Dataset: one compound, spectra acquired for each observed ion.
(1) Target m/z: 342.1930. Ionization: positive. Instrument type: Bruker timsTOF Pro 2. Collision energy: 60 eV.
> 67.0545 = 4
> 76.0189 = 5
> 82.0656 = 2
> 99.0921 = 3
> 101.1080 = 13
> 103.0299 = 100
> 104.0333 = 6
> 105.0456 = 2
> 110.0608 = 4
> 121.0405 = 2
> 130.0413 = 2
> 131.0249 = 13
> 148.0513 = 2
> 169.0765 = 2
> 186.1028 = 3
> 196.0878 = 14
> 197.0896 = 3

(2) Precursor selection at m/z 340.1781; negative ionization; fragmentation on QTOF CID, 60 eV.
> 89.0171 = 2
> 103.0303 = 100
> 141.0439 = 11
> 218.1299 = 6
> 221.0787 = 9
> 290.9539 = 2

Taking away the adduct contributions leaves 341.1857 from 342.1930 as [M+H]+; 341.1854 from 340.1781 as [M-H]-.
Neutral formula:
C18H23N5O2
Identify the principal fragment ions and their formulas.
from the [M-H]- precursor, 218.1299 C12H16N3O-, 103.0303 C6H3N2-
Tentative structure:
CN1CCN(C(=O)C2(NC(=O)c3ccc(C#N)cn3)CCCC2)CC1
